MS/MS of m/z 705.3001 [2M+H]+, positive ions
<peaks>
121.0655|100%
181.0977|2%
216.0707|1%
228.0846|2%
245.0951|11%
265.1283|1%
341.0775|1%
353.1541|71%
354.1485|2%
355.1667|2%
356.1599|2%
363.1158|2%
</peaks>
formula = C17H24N2O4S
groups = amide; lactam; methoxy; benzene ring
smiles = COc1ccc(CN2CC(C(=O)NC(C)CS(C)=O)CC2=O)cc1
name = N-(1-methanesulfinylpropan-2-yl)-1-[(4-methoxyphenyl)methyl]-5-oxopyrrolidine-3-carboxamide
instrument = Bruker timsTOF Pro 2
collision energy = 20/40/60 eV combined
ccs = 253.8
